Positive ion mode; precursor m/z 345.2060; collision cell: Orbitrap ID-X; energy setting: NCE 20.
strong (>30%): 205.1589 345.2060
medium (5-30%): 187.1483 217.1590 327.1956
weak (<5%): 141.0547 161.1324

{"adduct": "[M+H]+", "neutral_mass": "344.1988", "formula": "C21H28O4", "fragments": "327.1956 C21H27O3+; 217.1590 C15H21O+; 205.1589 C14H21O+; 187.1483 C14H19+", "class": "Organoheterocyclic compounds > Naphthopyrans", "smiles": "CC1CC(=O)C2=C(O1)OC1(C)CCC3C(C)(C)C=CC(=O)C3(C)C1C2"}
